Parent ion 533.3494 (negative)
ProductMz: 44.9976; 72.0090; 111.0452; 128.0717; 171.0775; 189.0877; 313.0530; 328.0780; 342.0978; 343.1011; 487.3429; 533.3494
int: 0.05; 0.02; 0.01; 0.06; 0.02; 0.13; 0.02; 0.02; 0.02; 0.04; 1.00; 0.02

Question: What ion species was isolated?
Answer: [M+HCOO]-
Question: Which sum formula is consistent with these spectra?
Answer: C30H48O5
Question: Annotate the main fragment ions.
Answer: 487.3429 C30H47O5-, 44.9976 CHO2-
Question: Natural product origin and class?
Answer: Terpenoids / Triterpenoids
Question: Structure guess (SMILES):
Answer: CC1(C)CCC2(C(=O)O)CCC3(C)C(=CCC4C5(C)CC(O)C(O)C(C)(CO)C5CCC43C)C2C1
Question: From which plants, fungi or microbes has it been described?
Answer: Terminalia arjuna, Terminalia alata, Phytolacca dodecandra, among others
Question: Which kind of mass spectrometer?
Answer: Orbitrap ID-X, MSn scans merged into one pseudo-MS2
Question: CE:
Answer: merged NCE 15/20/40/60
